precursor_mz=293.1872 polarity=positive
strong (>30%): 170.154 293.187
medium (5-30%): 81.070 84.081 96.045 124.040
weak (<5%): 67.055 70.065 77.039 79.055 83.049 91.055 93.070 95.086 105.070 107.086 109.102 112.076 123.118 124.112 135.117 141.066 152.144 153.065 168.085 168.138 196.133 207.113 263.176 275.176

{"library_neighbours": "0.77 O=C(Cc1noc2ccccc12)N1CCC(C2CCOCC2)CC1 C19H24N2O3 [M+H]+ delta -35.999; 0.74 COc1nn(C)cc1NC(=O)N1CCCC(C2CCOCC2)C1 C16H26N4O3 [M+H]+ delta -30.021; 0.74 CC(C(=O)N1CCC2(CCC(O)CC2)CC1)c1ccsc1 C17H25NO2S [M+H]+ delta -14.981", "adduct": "[M+H]+", "neutral_mass": "292.1787", "formula": "C16H24N2O3", "precursor_ion": "C16H25N2O3+", "fragments": "170.154 C10H20NO+, 124.040 C6H6NO2+, 96.045 C5H6NO+, 84.081 C5H10N+, 81.070 C6H9+", "smiles": "Cc1cc(CC(=O)N2CCCC(C3CCOCC3)C2)no1", "name": "2-(5-methyl-1,2-oxazol-3-yl)-1-[3-(oxan-4-yl)piperidin-1-yl]ethan-1-one", "instrument": "Bruker timsTOF Pro 2", "collision_energy": "stepped 20/40/60 eV", "ccs": "172.3"}
